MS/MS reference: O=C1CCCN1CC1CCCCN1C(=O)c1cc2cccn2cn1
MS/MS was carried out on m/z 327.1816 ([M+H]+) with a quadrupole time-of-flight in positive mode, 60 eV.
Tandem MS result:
TALL (>30%): 117.0452 [C7H5N2+] | MEDIUM (5-30%): 90.0342 [C6H4N+] 145.0404 [C8H5N2O+] 165.1395 [C10H17N2+] | SHORT (<5%): 242.1295 [C14H16N3O+]
